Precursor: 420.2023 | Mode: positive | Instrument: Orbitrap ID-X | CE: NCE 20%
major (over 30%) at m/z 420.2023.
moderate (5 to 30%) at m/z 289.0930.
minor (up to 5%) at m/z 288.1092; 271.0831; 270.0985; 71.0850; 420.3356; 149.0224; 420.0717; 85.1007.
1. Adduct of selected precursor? [M+H]+
2. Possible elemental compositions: C16H35Cl2N3O5 (-0.8 ppm), C15H35ClFN5OS2 (-1.3 ppm), C23H25N5O3 (-1.7 ppm), C12H27F2N7O7 (+2.4 ppm), C23H30FNO3S (+4.7 ppm); 54 CHNOPSFCl formulas within 5 ppm
3. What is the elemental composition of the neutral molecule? C23H25N5O3
4. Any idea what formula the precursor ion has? C23H26N5O3+
5. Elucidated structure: COc1ccc(N2CCn3c2nnc(C(=O)NC(C)CCc2ccccc2)c3=O)cc1
